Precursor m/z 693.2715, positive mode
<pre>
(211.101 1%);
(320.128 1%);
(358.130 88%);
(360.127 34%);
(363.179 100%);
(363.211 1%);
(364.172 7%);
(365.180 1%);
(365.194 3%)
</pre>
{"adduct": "[2M+Na]+", "formula": "C17H22ClN3O2", "instrument": "Bruker timsTOF Pro 2", "collision_energy": "40 eV", "ccs": "270.9"}
